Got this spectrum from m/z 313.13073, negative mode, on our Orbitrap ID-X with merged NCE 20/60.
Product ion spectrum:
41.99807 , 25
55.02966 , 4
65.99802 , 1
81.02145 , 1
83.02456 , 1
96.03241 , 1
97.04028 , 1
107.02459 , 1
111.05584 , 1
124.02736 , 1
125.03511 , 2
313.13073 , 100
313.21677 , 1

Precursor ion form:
[M-H]-
Possible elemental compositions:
C16H18N4O3 (+0.4 ppm), C12H23FO8 (+1.0 ppm), C9H18N10OS (-1.8 ppm), C16H26O2S2 (+1.9 ppm), C11H27ClN4S2 (+4.6 ppm); 21 CHNOPSFCl formulas within 5 ppm
Empirical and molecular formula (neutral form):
C16H18N4O3
Annotated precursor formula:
C16H17N4O3-
Identify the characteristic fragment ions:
41.99807 = cyanate
Annotated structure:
Cn1c(=O)[nH]cc(C(=O)N2CC(N)C(c3ccccc3)C2)c1=O
